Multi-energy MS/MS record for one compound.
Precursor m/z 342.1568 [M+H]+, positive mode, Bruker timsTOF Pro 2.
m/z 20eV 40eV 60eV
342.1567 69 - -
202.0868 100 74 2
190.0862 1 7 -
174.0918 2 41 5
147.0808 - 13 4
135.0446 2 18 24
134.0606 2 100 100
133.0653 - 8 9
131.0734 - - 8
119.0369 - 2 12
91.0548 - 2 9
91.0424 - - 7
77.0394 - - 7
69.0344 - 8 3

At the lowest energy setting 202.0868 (C12H12NO2+) is the base peak; at the highest, 134.0606 (C8H8NO+) is.
Q: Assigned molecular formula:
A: C17H19N5O3
Q: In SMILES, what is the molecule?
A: COc1ccc(-c2nc(CCNC(=O)C(C)n3cncn3)co2)cc1
